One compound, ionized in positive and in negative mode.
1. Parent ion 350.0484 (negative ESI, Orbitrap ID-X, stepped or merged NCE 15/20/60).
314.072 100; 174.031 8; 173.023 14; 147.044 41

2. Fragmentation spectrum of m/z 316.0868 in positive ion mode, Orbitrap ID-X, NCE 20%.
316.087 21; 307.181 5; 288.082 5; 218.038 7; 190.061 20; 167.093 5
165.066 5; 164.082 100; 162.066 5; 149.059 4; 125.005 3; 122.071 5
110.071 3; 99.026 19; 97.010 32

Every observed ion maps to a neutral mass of 315.0790 from 350.0484 as [M+Cl]-, 315.0795 from 316.0868 as [M+H]+.
formula: C14H13N5O2S
fragments: from the [M+H]+ precursor, 125.005 C6H5OS+; 99.026 C5H7S+; 97.010 C5H5S+
smiles: COc1cc(NC(=O)Cc2cccs2)cc(-n2cnnn2)c1
